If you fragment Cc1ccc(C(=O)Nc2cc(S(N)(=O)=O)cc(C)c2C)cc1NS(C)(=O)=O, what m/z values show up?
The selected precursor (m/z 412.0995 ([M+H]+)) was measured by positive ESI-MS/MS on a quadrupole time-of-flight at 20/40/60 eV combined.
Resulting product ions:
- MZ 105.0576 INT 12 C7H7N+
- MZ 134.0606 INT 13 C8H8NO+
- MZ 212.0379 INT 13 C9H10NO3S+
- MZ 214.0866 INT 13
- MZ 224.0971 INT 18
- MZ 225.1023 INT 34
- MZ 239.1181 INT 41
- MZ 240.1216 INT 24
- MZ 251.1124 INT 16
- MZ 252.1035 INT 11
- MZ 253.0972 INT 39
- MZ 267.1131 INT 64
- MZ 268.1204 INT 100
- MZ 395.0728 INT 24 C17H19N2O5S2+
- MZ 412.0992 INT 20 C17H22N3O5S2+
Ion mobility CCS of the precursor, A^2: 205.0
